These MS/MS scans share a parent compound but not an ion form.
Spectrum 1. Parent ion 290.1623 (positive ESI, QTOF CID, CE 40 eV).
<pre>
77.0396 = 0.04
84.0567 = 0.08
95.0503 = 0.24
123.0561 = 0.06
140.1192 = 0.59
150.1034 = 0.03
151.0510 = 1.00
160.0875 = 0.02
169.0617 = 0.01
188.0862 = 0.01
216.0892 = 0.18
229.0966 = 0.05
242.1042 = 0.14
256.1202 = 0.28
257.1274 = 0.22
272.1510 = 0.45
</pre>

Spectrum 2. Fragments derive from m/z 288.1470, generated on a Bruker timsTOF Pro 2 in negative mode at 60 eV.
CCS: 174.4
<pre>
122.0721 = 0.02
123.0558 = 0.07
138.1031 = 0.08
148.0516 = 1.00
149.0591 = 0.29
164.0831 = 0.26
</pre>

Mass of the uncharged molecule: 289.1550 from 290.1623 as [M+H]+; 289.1543 from 288.1470 as [M-H]-.
- Assigned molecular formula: C14H19N5O2
- For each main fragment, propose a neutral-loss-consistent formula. from the [M-H]- precursor, 164.0831 C8H10N3O-, 148.0516 C7H6N3O-, 138.1031 C7H12N3-, 123.0558 C6H7N2O-
- Translate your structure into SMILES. Cc1n[nH]c(=O)c(C(=O)Nc2cc(C(C)(C)C)n[nH]2)c1C
